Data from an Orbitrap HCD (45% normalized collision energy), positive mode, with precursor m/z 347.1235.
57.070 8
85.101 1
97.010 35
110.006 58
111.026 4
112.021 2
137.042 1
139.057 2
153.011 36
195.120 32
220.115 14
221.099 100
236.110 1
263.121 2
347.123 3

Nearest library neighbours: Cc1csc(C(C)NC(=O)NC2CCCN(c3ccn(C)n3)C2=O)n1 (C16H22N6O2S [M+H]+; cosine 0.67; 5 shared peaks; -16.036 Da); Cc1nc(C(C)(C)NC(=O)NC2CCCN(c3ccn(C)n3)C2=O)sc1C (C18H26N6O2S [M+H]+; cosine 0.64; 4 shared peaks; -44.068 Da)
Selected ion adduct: [M+H]+
Possible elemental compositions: C13H22F3O5P (+1.5 ppm), C19H23O2PS (+1.7 ppm), C18H16F6 (+1.7 ppm), C18H22N2OS2 (-3.3 ppm), C15H23ClF4S (+4.9 ppm); 43 CHNOPSFCl formulas within 5 ppm
Formula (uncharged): C18H22N2OS2
Fragment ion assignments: 221.099 C13H17OS+, 195.120 C12H19S+, 153.011 C6H5N2OS+, 110.006 C5H4NS+, 97.010 C5H5S+
Substructures: amide; thiophene
Inferred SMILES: CC(C)(C)C1CCc2c(C(=O)NN=Cc3cccs3)csc2C1
